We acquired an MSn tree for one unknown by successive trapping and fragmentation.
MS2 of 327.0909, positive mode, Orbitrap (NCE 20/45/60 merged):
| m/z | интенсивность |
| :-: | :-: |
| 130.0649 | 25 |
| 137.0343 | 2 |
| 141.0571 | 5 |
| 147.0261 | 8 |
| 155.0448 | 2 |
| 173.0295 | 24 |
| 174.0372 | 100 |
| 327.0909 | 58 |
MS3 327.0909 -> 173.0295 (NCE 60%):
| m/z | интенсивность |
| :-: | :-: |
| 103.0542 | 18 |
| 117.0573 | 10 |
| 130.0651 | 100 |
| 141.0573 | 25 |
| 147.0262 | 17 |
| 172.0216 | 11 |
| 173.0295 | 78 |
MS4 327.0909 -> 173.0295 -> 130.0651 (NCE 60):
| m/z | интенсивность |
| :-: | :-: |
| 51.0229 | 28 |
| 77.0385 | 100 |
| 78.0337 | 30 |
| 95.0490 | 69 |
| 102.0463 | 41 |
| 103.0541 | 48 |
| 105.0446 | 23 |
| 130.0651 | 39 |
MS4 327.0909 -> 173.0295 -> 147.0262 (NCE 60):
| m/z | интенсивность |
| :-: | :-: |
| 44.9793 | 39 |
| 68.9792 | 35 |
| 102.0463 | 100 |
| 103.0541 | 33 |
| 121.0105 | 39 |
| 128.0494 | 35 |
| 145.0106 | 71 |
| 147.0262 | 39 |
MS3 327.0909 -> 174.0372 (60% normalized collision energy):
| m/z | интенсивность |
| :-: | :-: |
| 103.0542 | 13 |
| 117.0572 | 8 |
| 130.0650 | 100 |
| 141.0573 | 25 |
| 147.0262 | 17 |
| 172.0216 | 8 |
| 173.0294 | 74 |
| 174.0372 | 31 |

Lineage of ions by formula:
C16H15N4O2S+ -(C6H8N3O2)-> C10H7NS+ -(CN)-> C9H7S+
C16H15N4O2S+ -(C6H7N3O2)-> C10H8NS+
What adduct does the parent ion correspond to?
[M+H]+
What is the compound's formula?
C16H14N4O2S
What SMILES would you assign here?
Cn1nc(C(=O)NCc2cccnc2-c2cccs2)ccc1=O
